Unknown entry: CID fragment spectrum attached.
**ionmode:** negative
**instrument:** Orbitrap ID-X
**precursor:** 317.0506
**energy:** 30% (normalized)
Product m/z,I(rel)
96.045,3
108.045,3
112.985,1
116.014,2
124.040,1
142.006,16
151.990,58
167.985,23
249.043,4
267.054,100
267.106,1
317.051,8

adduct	[M-H]-
formula	C13H13ClF2N2O3
smiles	O=C1CCCC(C(=O)Nc2ccc(Cl)cc2OC(F)F)N1
